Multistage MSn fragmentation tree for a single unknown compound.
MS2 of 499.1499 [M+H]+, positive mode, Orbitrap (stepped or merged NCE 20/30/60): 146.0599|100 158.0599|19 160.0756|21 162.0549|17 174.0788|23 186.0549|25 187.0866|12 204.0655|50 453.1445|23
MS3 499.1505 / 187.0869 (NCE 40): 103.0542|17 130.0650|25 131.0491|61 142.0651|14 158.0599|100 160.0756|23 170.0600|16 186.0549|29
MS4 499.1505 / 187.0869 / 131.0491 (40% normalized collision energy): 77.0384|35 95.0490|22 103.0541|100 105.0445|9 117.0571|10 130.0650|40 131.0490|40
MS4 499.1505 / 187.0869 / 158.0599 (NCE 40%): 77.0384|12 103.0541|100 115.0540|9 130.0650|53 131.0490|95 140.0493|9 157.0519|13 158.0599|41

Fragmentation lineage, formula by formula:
C28H23N2O7+, minus C17H12O6 gives C11H11N2O+, minus C2H4N2 gives C9H7O+
C28H23N2O7+, minus C17H12O6 gives C11H11N2O+, minus CH3N gives C10H8NO+
1. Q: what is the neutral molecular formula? C28H22N2O7
2. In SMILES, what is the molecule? O=C(COc1ccc2c(-c3ccccc3)cc(=O)oc2c1)NC(Cc1c[nH]c2ccc(O)cc12)C(=O)O
3. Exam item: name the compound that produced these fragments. EiM07-29406
